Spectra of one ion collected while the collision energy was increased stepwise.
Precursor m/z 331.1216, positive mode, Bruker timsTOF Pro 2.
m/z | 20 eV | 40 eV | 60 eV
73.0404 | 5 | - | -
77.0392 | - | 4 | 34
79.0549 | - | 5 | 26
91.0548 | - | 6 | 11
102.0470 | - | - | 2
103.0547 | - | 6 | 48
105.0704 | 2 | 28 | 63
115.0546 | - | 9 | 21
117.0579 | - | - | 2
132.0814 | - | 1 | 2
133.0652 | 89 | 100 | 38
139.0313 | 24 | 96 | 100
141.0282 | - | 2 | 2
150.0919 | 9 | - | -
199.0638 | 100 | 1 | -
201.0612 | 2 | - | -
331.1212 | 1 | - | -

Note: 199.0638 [C9H12ClN2O+] is the top peak at low CE, replaced by 139.0313 [C8H8Cl+] once the energy is high.
1. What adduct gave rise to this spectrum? [M+H]+
2. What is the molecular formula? C18H19ClN2O2
3. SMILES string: N(C(=O)NCc1ccc(Cl)c(C)c1)C1c2ccccc2CC1O
